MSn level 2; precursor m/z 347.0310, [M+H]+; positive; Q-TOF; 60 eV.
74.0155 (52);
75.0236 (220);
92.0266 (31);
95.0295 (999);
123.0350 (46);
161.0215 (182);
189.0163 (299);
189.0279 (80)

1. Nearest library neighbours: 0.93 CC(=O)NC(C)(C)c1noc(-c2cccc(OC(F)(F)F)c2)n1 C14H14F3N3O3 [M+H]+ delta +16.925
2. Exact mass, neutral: 346.0235
3. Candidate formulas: C13H9F3N2O4S (+0.6 ppm), C11H14F3O5PS (-4.2 ppm), C12H11ClN2O8 (+9.6 ppm); 140 CHNOPSFCl formulas within 10 ppm
4. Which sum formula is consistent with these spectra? C13H9F3N2O4S
5. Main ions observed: 189.0163 C8H4F3O2+; 161.0215 C7H4F3O+; 74.0155 C6H2+
6. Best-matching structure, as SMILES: COC(=O)c1cnc(NC(=O)c2ccc(OC(F)(F)F)cc2)s1
